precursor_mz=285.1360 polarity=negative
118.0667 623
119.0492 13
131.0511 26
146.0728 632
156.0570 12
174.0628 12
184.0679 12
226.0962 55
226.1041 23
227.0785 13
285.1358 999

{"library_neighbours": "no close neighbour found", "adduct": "[M-H]-", "formula": "C15H18N4O2", "precursor_ion": "C15H17N4O2-", "fragments": "146.0728 C8H8N3-", "smiles": "Cc1n[nH]c2cc(NC(=O)CC3CCN(C)C3=O)ccc12", "instrument": "Bruker timsTOF Pro 2", "collision_energy": "stepped 20/40/60 eV", "ccs": "174.7"}
